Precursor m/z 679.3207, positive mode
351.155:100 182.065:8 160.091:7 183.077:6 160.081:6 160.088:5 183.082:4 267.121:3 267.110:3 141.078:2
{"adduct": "[2M+Na]+", "formula": "C16H20N6O2", "fragments": "160.088 C9H10N3+", "smiles": "Cc1cc(C)n2c(CN3CCOCC3c3nc(C)no3)cnc2n1", "instrument": "Bruker timsTOF Pro 2", "collision_energy": "20/40/60 eV combined"}
